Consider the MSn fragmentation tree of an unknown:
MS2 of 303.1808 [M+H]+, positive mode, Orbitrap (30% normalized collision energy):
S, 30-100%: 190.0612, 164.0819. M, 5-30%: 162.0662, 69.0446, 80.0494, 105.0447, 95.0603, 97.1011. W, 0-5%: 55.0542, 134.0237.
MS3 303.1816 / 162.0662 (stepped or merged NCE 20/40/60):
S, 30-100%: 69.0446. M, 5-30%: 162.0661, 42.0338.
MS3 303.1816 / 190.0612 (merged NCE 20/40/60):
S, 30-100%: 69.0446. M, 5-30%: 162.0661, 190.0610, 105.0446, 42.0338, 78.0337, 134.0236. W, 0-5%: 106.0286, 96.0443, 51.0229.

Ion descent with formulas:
C16H23N4O2+, minus C8H15NO gives C8H8N3O+
C16H23N4O2+, minus C7H15N gives C9H8N3O2+
1. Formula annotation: C16H22N4O2
2. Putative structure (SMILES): Cc1nc(Cn2cccc2C(=O)NC2CCCCCC2)no1
3. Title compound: N-cycloheptyl-1-[(5-methyl-1,2,4-oxadiazol-3-yl)methyl]-1H-pyrrole-2-carboxamide
